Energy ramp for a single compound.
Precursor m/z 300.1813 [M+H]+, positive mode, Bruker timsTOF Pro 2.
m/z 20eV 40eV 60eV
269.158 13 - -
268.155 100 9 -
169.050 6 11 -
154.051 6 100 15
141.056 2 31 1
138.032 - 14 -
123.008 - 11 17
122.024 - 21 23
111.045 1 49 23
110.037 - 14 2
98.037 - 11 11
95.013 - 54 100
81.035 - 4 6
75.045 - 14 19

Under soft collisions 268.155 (C14H22NO4+) leads; under hard collisions 95.013 (C5H3O2+) leads.
Molecular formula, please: C15H25NO5. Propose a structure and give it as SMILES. COC(OC)c1ccc(C(=O)NC(CO)CC(C)(C)C)o1.
